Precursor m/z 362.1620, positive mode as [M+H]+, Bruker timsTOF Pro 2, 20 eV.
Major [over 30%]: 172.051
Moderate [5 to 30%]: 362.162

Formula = C20H19N5O2
Fragments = 172.051 C9H6N3O+
Smiles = Cc1ccc(N2CCC(NC(=O)c3cccnc3-n3cccn3)C2=O)cc1
Name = N-[1-(4-methylphenyl)-2-oxopyrrolidin-3-yl]-2-(1H-pyrazol-1-yl)pyridine-3-carboxamide
